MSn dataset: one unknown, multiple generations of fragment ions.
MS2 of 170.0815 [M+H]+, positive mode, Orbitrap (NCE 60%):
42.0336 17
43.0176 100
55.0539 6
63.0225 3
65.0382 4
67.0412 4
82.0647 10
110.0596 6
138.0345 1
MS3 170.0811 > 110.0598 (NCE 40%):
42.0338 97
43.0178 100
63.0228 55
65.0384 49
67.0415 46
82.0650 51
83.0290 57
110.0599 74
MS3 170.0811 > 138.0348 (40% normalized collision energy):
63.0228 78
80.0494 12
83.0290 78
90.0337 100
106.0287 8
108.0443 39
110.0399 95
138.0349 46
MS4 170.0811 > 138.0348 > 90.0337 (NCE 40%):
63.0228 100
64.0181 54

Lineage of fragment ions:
C8H12NO3+ -(C2H4O2)-> C6H8NO+
Formula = C8H11NO3
Smiles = Cc1noc(C)c1C(C)C(=O)O
